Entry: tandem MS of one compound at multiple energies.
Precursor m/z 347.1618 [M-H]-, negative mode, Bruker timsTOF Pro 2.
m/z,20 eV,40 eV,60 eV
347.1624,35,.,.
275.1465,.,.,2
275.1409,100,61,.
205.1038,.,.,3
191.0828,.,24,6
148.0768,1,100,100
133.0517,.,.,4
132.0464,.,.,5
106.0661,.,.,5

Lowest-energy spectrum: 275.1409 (C15H19N2O3-) on top. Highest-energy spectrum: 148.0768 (C9H10NO-) on top.
{"fragments": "275.1409 C15H19N2O3-; 191.0828 C10H11N2O2-; 148.0768 C9H10NO-", "formula": "C18H24N2O5", "smiles": "CC(=O)NCc1ccc(C(=O)N(CCC(=O)O)CC2CCCO2)cc1"}
